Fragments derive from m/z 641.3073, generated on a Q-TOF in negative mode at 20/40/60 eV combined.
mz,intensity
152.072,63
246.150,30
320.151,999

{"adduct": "[2M-H]-", "formula": "C17H23NO5", "groups": "carboxylic acid; amide; furan", "smiles": "c1(C(C)C)occc1C(=O)NC1CCOC2(C1)CC(C(=O)O)C2"}
